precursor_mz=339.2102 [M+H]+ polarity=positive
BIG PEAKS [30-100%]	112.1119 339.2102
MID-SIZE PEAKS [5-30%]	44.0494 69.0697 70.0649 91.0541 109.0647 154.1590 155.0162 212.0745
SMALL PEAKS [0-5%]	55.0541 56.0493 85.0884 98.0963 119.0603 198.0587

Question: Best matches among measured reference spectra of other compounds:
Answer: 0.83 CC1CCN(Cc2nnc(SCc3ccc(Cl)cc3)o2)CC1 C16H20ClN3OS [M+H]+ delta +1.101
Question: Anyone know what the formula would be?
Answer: C18H30N2O2S
Question: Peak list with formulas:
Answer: 212.0745 C10H14NO2S+; 154.1590 C10H20N+; 112.1119 C7H14N+; 70.0649 C4H8N+; 44.0494 C2H6N+
Question: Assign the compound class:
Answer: Benzenesulfonamides
Question: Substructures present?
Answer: tertiary amine; sulfonamide; benzene ring; piperidine
Question: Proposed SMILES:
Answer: Cc1cccc(S(=O)(=O)N(C)C(C)CCN2CCC(C)CC2)c1
Question: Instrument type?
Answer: Orbitrap ID-X
Question: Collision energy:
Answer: stepped or merged NCE 20/45/60
